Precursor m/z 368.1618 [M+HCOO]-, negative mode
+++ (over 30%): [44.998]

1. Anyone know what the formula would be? C19H21N3O2
2. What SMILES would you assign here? c1c(NC2CCCN(c3ccccc3)C2=O)ccc(C)c1C(N)=O
3. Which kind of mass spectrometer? Orbitrap ID-X
4. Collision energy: NCE 60
